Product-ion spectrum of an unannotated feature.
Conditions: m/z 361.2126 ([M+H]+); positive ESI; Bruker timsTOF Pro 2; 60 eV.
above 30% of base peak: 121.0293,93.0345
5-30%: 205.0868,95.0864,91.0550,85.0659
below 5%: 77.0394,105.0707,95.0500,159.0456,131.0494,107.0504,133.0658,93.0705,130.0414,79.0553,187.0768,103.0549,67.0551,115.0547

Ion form [M+H]+; neutral M computed as 361.2126 - 1.0073 = 360.2053.
40 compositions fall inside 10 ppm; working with C20H28N2O4 (+1.2 ppm; RDBE 8).
Interpreting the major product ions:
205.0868 C12H13O3+, loss of C8H16N2O
121.0293 C7H5O2+, loss of C13H24N2O2
105.0707 C8H9+, loss of C12H20N2O4
95.0864 C7H11+, loss of C13H18N2O4
95.0500 C6H7O+, loss of C14H22N2O3
93.0345 C6H5O+, loss of C14H24N2O3
91.0550 C7H7+, loss of C13H22N2O4
85.0659 C5H9O+, loss of C15H20N2O3
77.0394 C6H5+, loss of C14H24N2O4; phenyl
Fragments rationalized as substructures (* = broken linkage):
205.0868 *C(=O)c1cccc(OCC2CCCO2)c1
121.0293 *Oc1cccc(C(*)=O)c1
95.0864 *CC1CCC(*)CC1
95.0500 *Oc1cccc(*)c1
Annotated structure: N-[(4-carbamoylcyclohexyl)methyl]-3-[(oxolan-2-yl)methoxy]benzamide (C20H28N2O4), NC(=O)C1CCC(CNC(=O)c2cccc(OCC3CCCO3)c2)CC1
